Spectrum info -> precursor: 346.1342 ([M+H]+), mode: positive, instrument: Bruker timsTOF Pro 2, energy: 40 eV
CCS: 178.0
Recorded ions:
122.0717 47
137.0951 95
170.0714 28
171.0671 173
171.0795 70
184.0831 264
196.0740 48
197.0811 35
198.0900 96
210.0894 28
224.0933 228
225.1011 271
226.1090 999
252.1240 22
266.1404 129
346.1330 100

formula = C16H19N5O2S
groups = sulfone; benzene ring; pyrimidine
smiles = c1c(-c2ccccc2)nc2ncnn2c1N(C)C(C)CS(C)(=O)=O
